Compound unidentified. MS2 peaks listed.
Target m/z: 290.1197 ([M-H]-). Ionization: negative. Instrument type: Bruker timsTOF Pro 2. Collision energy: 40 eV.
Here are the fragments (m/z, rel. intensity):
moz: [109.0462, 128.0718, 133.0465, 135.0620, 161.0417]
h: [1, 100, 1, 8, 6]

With [M-H]- as the ion type, we get M = 290.1197 + 1.0073 = 291.1270.
Elemental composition C16H18FNO3 (-0.3 ppm, RDBE 8), picked from 23 formulas within 10 ppm.
Formulas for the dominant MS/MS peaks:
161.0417 C10H6FO-, loss of C6H11NO2
135.0620 C9H8F-, loss of C7H9NO3
128.0718 C6H10NO2-, loss of C10H7FO
Give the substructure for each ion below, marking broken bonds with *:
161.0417 *C(=O)CC=Cc1cccc(F)c1
135.0620 *CC=Cc1cccc(F)c1
128.0718 *N1CCC(C(=O)O)CC1
Pretty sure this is 1-[4-(3-fluorophenyl)but-3-enoyl]piperidine-4-carboxylic acid, C16H18FNO3, SMILES O=C(O)C1CCN(C(=O)CC=Cc2cccc(F)c2)CC1.
